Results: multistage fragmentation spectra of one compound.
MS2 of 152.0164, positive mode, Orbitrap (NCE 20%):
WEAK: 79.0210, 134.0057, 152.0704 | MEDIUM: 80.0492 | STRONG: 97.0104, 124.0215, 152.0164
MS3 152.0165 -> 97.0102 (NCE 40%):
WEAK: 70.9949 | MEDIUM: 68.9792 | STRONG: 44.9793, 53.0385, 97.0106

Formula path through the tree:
C7H6NOS+ -(C2HNO)-> C5H5S+
- Selected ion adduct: [M+H-H2O]+
- What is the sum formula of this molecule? C7H7NO2S
- In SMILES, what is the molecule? O=C(O)c1ncsc1C1CC1
